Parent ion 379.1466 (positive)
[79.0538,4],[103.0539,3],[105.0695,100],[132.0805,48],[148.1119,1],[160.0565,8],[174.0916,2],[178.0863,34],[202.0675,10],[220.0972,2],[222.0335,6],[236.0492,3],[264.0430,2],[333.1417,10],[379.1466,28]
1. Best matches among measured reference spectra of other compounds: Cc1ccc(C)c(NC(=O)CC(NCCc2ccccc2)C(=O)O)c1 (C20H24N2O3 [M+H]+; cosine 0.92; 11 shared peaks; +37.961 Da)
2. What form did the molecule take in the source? [M+H]+
3. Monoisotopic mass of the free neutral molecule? 378.1391
4. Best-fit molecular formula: C19H20F2N2O4
5. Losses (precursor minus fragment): CH2O2 (formic acid (or H2O + CO)) to 333.1417
6. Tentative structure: O=C(CC(NCCc1ccccc1)C(=O)O)Nc1ccc(OC(F)F)cc1
7. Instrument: Orbitrap ID-X
8. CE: stepped or merged NCE 20/30/60
